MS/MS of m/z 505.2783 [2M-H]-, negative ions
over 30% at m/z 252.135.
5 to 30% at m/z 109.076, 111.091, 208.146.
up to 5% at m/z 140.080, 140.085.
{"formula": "C12H19N3O3", "groups": "carboxylic acid; pyrrolidine", "smiles": "C1C(CC(=O)O)C(C)CN1c1nc(C(C)C)no1", "instrument": "Bruker timsTOF Pro 2", "collision_energy": "40 eV", "ccs": "258.4"}
